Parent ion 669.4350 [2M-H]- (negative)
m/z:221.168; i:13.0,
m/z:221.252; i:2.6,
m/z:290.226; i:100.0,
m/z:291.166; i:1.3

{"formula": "C18H29N3O3", "smiles": "CN1CCCCC1CN1CCN(C(=O)C2(C(=O)O)CC=CC2)CC1", "instrument": "Bruker timsTOF Pro 2", "collision_energy": "stepped 20/40/60 eV", "ccs": "260.9"}
